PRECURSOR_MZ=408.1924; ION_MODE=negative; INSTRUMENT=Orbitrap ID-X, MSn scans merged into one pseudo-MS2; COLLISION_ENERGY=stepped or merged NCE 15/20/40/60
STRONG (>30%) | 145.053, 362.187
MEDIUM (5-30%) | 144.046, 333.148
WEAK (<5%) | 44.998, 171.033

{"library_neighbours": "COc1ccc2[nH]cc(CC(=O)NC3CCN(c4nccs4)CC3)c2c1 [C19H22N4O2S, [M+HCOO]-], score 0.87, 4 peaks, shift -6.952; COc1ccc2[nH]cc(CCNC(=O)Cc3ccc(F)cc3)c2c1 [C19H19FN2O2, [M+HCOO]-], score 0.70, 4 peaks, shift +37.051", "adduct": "[M+HCOO]-", "formula": "C22H25N3O2", "precursor_ion": "C23H26N3O4-", "smiles": "CCOc1cccc2[nH]cc(CC(=O)NCC3(c4ccccn4)CCC3)c12"}
